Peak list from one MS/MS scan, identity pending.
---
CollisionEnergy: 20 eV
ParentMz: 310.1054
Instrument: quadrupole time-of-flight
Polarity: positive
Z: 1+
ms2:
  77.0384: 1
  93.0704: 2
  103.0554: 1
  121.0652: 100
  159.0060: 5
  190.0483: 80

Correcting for [M+H]+, the parent compound comes out at 310.1054 - 1.0073 = 309.0981 Da.
49 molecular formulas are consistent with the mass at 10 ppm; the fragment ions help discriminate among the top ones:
C16H14F3NO2 +1.5 ppm, 100%
C14H11N7O2 +2.3 ppm, 100%
C18H15NO4 -6.4 ppm, 100%
Fragment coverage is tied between C16H14F3NO2 and C14H11N7O2; the assignment is C16H14F3NO2 (+1.5 ppm, RDBE 9).
With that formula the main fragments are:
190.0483 C8H7F3NO+, loss of C8H8O
159.0060 C7H2F3O+, loss of C9H13NO
121.0652 C8H9O+, loss of C8H6F3NO
Taken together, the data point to CC(c1cccc(O)c1)N(C)C(=O)c1ccc(F)c(F)c1F (C16H14F3NO2).
